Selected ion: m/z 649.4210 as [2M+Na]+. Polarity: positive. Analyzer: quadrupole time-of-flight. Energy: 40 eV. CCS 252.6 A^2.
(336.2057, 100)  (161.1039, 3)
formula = C19H27N3O
fragments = 336.2057 C19H27N3NaO+
rdbe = 8
